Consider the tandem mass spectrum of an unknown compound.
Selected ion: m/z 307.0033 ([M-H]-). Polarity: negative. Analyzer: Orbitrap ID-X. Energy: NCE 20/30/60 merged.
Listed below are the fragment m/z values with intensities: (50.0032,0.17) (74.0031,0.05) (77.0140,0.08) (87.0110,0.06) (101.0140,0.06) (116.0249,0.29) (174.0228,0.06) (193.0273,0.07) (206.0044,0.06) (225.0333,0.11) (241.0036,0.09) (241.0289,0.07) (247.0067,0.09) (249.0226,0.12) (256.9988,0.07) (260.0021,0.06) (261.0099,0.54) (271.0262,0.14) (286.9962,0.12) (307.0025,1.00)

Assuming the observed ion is [M-H]-, M is 307.0033 + 1.0073 = 308.0106 Da.
There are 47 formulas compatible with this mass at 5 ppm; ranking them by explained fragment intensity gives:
C12H6ClFN4O3 -2.2 ppm, 92%
C11H6FN4O4P -1.6 ppm, 81%
C9H9FN2O7S -2.8 ppm, 65%
m/z 271.0262 -> C12H4FN4O3- (from C12H6ClFN4O3); no match within C11H6FN4O4P.
C12H6ClFN4O3 explains the most fragment signal, so it is taken as the formula (-2.2 ppm, 11 rings plus double bonds).
Interpreting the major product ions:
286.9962 C12H4ClN4O3-, loss of hydrogen fluoride (FH)
271.0262 C12H4FN4O3-, loss of hydrogen chloride (ClH)
261.0099 C12H5ClFN3O-, loss of a nitro radical (NO2)
225.0333 C12H4FN3O-, loss of ClHNO2
116.0249 C6H2N3-, loss of C6H3ClFNO3
These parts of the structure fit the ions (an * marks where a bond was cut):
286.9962 *c1cc(Cl)cc(Nc2ccc3nonc3c2[N+](=O)[O-])c1
271.0262 *c1cc(F)cc(Nc2ccc3nonc3c2[N+](=O)[O-])c1
261.0099 *c1c(Nc2cc(F)cc(Cl)c2)ccc2nonc12
225.0333 *c1cc(F)cc(Nc2ccc3nonc3c2*)c1
Structure: c12ccc(Nc3cc(F)cc(Cl)c3)c([N+](=O)[O-])c1non2 (C12H6ClFN4O3).
Assigned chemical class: Benzoxadiazoles
